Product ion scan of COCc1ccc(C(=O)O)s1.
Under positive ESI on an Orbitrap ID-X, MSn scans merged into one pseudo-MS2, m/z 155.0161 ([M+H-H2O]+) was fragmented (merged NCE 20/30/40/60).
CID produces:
155.0160 (100, C7H7O2S+), 127.0211 (52, C6H7OS+), 111.0261 (13, C6H7S+), 109.0105 (11, C6H5S+), 95.0489 (13), 67.0540 (17), 65.0384 (21), 44.9792 (16)
